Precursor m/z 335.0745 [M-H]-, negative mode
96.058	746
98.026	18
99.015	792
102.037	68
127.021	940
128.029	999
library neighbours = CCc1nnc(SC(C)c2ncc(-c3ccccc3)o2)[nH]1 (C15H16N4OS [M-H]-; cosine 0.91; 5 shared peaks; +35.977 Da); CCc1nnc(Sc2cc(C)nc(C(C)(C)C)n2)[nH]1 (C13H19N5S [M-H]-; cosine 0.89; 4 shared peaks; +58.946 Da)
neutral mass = 336.0812
formula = C15H17ClN4OS
precursor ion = C15H16ClN4OS-
fragments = 128.029 C4H6N3S-; 102.037 C4H8NS-; 99.015 C4H5NS-; 96.058 C4H6N3-
smiles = CCc1nnc(SC2CCCN(c3ccccc3Cl)C2=O)[nH]1
instrument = Bruker timsTOF Pro 2
collision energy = 60 eV
ccs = 175.4
